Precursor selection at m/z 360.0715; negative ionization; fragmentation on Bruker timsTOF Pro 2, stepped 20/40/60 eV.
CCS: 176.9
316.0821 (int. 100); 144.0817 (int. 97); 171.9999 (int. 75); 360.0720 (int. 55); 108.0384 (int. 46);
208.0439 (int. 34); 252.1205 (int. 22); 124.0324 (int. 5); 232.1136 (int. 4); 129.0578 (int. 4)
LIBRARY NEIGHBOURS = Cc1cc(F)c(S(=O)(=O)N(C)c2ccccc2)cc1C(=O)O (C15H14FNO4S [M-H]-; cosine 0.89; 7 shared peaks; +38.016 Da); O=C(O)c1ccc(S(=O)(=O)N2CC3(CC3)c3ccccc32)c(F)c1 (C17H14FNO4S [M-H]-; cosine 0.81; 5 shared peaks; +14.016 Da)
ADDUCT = [M-H]-
CANDIDATE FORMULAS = C18H16FNO4S (+1.0 ppm), C11H22ClFN3O3PS (-1.2 ppm), C12H19Cl2F2N3O3 (+4.5 ppm), C11H25ClN3O2PS2 (-7.4 ppm), C14H18ClFN3O3P (+8.1 ppm); 110 CHNOPSFCl formulas within 10 ppm
FORMULA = C18H16FNO4S
SMILES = Cc1cc(F)c(S(=O)(=O)N2CC3(CC3)c3ccccc32)cc1C(=O)O
NAME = 5-({1',2'-dihydrospiro[cyclopropane-1,3'-indol]-1'-yl}sulfonyl)-4-fluoro-2-methylbenzoic acid
